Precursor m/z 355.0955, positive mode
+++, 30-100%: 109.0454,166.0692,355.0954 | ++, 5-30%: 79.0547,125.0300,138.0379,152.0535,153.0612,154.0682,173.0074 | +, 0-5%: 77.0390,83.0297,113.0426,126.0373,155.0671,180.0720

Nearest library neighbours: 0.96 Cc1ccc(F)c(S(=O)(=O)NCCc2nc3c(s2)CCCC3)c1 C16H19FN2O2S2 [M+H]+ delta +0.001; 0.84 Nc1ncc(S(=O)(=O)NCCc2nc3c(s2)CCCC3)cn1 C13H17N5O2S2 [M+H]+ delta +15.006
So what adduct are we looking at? [M+H]+
Which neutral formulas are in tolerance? C16H19FN2O2S2 (+2.9 ppm), C11H19F5N2OS2 (+6.6 ppm), C9H20F2N2O8S (-7.4 ppm), C11H19F4O6P (+7.6 ppm); 121 CHNOPSFCl formulas within 10 ppm
What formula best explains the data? C16H19FN2O2S2
Marker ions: 109.0454 = fluorobenzyl, 77.0390 = phenyl
In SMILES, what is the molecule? c1(CCNS(=O)(=O)c2ccc(C)c(F)c2)nc2c(s1)CCCC2
Which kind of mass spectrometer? Bruker timsTOF Pro 2
Collision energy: stepped 20/40/60 eV
CCS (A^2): 180.7
